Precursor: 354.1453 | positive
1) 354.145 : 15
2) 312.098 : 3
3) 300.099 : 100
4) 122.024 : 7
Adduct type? [M+H]+
So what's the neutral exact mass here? 353.1376
Provide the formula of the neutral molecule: C19H19N3O4
Fragment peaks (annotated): 312.098 C16H14N3O4+; 300.099 C15H14N3O4+
What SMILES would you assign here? COc1ccc(-c2noc(-c3ccnc(OC4CCC4)c3)n2)cc1OC
Which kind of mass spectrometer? Bruker timsTOF Pro 2
Collision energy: 20 eV
Collision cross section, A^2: 195.1
